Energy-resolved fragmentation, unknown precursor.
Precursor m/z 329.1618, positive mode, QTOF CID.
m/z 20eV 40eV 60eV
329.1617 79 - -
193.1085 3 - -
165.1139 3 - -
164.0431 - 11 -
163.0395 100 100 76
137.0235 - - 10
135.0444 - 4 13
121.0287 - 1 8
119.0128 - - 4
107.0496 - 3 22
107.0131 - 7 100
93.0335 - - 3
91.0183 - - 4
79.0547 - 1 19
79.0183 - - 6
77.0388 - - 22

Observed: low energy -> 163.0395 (C9H7O3+) base peak; high energy -> 107.0131 (C6H3O2+) base peak.
Adduct: [M+H]+
What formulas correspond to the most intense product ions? 163.0395 C9H7O3+, 137.0235 C7H5O3+, 135.0444 C8H7O2+, 107.0496 C7H7O+, 107.0131 C6H3O2+, 79.0547 C6H7+, 77.0388 C6H5+
Elemental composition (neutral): C17H20N4O3
Inferred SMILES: Cn1cnnc1C1CCN(C(=O)c2cccc3c2OCCO3)CC1
